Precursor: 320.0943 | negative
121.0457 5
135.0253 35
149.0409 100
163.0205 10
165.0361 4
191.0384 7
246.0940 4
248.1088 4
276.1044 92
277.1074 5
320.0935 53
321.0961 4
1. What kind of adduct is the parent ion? [M-H]-
2. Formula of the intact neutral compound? C16H16FNO5
3. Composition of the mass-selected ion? C16H15FNO5-
4. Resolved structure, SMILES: O=C(O)CN(C(=O)c1cc2cc(F)ccc2o1)C1CCOCC1
5. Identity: 2-[1-(5-fluoro-1-benzofuran-2-yl)-N-(oxan-4-yl)formamido]acetic acid
6. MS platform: Bruker timsTOF Pro 2
7. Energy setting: 20 eV
8. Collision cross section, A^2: 178.0
